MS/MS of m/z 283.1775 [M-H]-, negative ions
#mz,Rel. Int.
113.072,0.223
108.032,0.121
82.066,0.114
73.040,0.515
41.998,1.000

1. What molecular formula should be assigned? C13H24N4O3
2. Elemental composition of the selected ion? C13H23N4O3-
3. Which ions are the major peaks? 113.072 C5H9N2O-, 82.066 C5H8N-, 73.040 C2H5N2O-, 41.998 CNO-
4. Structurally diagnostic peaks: 41.998 = cyanate
5. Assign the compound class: Carboxylic acids and derivatives / Amino acids, peptides, and analogues
6. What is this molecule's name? Melanostatin
7. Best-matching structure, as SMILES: CC(C)CC(NC(=O)C1CCCN1)C(=O)NCC(N)=O
8. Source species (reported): Streptomyces clavifer
9. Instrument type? Orbitrap ID-X
10. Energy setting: 60% (normalized)
